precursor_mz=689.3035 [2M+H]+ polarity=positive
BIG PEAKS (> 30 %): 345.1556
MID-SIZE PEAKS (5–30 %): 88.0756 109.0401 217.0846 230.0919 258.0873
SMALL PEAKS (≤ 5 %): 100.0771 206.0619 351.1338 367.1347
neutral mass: 344.1485
formula: C17H20N4O4
smiles: O(CC(=O)N1CCOCC1)c1ccc(NC(=O)c2cnn(C)c2)cc1
instrument: Bruker timsTOF Pro 2
collision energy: 20/40/60 eV combined
ccs: 258.5
